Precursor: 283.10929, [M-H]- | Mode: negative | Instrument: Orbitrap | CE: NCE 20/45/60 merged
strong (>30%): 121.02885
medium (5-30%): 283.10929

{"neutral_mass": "284.1161", "formula": "C16H16N2O3", "fragments": "121.02885 C7H5O2-", "smiles": "c1cnccc1C(=O)NCCCOC(=O)c1ccccc1"}
